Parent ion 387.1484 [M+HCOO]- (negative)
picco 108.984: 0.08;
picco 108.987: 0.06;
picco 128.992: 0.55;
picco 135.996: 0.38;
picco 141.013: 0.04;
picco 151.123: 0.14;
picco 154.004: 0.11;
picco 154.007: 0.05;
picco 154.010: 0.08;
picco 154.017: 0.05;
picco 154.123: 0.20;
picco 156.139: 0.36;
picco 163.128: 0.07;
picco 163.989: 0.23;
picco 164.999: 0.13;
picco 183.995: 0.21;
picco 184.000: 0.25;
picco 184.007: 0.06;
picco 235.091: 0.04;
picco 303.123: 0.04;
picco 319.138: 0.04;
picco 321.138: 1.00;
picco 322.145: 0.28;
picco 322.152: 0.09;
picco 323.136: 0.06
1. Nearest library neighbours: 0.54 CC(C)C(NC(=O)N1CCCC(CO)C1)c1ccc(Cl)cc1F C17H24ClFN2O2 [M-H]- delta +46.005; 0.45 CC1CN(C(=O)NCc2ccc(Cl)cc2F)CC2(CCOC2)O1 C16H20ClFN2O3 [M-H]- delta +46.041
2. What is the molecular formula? C17H24ClFN2O2
3. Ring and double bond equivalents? 6
4. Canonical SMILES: CC(C)C1(CO)CCCN(C(=O)NCc2ccc(Cl)cc2F)C1
5. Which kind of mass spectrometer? Bruker timsTOF Pro 2
6. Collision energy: 40 eV
7. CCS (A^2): 190.9
